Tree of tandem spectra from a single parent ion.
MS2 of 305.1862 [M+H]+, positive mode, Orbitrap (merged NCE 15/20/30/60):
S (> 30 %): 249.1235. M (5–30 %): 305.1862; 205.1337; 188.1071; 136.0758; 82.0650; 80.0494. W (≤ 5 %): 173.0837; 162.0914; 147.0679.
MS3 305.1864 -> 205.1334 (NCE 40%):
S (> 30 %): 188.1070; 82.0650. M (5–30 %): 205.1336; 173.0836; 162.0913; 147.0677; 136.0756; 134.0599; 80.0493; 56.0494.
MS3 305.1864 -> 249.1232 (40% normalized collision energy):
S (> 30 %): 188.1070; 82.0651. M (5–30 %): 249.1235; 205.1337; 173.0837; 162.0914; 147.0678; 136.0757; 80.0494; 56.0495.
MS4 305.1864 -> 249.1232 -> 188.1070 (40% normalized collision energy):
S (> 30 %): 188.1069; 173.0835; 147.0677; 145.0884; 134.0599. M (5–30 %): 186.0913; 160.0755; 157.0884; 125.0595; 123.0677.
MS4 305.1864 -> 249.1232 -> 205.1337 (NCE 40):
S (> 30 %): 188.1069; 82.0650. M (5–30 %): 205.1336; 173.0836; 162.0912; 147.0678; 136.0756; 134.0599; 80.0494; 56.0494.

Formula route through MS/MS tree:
C17H25N2O3+ -(C5H8O2)-> C12H17N2O+
C17H25N2O3+ -(C4H8)-> C13H17N2O3+ -(CH3NO2)-> C12H14NO+
C17H25N2O3+ -(C4H8)-> C13H17N2O3+ -(CO2)-> C12H17N2O+
{"formula": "C17H24N2O3", "smiles": "C1C2CN(c3cccc(OC)c3)C1CN2C(=O)OC(C)(C)C"}
